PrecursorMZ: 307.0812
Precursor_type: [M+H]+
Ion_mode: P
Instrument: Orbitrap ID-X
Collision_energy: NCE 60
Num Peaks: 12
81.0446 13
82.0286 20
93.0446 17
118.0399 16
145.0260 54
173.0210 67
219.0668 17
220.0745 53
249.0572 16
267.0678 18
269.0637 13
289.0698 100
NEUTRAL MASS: 306.0728
PRECURSOR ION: C14H10F3N4O+
NEUTRAL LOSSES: H2O (water) to 289.0698
FORMULA: C14H9F3N4O
RDBE: 11
SMILES: O=C(Nc1cccn2ncnc12)c1ccccc1C(F)(F)F
NAME: N-{[1,2,4]TRIAZOLO[1,5-A]PYRIDIN-8-YL}-2-(TRIFLUOROMETHYL)BENZAMIDE
